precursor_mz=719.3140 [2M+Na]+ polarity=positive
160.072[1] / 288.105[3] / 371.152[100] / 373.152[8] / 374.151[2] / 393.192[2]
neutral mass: 348.1620
formula: C17H24N4O2S
rdbe: 8
instrument: Bruker timsTOF Pro 2
collision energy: 40 eV
ccs: 266.4
